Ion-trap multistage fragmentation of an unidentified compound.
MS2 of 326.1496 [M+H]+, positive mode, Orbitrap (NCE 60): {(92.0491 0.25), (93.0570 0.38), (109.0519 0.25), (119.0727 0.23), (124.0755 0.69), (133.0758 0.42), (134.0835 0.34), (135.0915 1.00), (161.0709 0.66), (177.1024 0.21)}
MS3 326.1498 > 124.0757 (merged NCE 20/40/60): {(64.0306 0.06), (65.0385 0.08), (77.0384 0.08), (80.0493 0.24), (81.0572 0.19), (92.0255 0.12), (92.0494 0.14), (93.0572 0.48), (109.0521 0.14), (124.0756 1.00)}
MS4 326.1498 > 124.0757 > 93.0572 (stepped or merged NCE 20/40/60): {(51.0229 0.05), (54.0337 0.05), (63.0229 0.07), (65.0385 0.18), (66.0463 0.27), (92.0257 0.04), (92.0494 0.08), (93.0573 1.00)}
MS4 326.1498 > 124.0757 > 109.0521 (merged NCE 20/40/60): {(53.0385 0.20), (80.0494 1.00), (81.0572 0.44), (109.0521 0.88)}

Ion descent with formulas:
C18H20N3O3+ -(C11H10N2O2)-> C7H10NO+ -(CH3O)-> C6H7N+
C18H20N3O3+ -(C11H10N2O2)-> C7H10NO+ -(CH3)-> C6H7NO+
1. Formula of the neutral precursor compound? C18H19N3O3
2. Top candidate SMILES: COc1ccc(NC(=O)Nc2ccc3c(c2)CCN3C(C)=O)cc1
